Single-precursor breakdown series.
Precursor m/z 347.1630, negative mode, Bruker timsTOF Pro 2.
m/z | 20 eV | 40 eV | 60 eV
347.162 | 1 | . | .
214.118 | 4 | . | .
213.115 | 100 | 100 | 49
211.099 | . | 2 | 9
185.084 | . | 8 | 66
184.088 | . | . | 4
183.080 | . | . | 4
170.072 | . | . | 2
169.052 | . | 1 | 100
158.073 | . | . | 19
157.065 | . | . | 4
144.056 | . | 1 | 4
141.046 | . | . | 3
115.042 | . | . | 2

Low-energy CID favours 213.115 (C12H13N4-), whereas high-energy CID favours 169.052 (C9H5N4-).
Adduct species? [M-H]-
Formula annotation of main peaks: 213.115 C12H13N4-; 185.084 C10H9N4-; 169.052 C9H5N4-; 158.073 C9H8N3-
Best-fit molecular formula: C19H20N6O
Predicted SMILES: Cc1cc(NC(=O)N2CCCC2c2nc(-c3ccccc3)n[nH]2)ccn1
